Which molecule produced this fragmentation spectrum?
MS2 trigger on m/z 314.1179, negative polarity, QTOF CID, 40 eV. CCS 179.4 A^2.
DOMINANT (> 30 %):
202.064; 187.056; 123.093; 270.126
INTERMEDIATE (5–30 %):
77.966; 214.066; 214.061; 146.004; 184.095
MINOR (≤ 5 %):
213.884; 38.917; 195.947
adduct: [M-H]-
formula: C13H21N3O4S
smiles: OC(=O)C1CCN(S(=O)(=O)c2cn(CC(C)C)cn2)CC1
